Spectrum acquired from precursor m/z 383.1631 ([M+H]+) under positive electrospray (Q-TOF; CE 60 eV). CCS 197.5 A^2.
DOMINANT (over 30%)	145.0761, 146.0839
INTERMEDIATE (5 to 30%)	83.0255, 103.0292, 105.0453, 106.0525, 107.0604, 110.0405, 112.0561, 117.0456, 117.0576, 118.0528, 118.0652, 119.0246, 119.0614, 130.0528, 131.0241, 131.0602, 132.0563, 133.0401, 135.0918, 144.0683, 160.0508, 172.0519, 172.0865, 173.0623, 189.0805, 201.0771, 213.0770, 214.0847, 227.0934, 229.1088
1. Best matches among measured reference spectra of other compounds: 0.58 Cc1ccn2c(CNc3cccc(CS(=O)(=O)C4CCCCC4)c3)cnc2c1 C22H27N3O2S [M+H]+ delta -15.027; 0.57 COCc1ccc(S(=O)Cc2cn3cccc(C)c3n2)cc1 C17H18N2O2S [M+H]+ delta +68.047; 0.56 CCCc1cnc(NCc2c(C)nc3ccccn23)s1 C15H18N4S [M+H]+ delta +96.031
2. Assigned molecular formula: C19H19FN6O2
3. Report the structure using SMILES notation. Cc1noc(-c2cccnc2N2CCC(NC(=O)Nc3ccc(F)cc3)C2)n1
